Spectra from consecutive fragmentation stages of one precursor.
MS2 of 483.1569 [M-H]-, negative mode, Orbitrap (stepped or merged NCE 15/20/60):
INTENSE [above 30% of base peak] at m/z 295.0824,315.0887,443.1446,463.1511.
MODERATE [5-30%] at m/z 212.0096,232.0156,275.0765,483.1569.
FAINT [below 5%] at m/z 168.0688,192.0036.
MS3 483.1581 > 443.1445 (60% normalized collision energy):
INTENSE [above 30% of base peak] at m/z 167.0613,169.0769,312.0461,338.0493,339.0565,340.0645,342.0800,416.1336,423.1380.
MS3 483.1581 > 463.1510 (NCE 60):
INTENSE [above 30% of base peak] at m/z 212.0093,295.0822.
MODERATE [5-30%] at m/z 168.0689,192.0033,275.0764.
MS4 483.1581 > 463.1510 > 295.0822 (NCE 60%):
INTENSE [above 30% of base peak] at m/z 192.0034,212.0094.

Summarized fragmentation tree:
C24H22F3N6S- -(F2H2)-> C24H20FN6S-
C24H22F3N6S- -(FH)-> C24H21F2N6S- -(C11H8N2)-> C13H13F2N4S-
{"formula": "C24H23F3N6S", "smiles": "Cc1c(CN2CCC(Nc3ncnc4sc(CC(F)(F)F)cc34)CC2)ccc2[nH]c(C#N)cc12"}
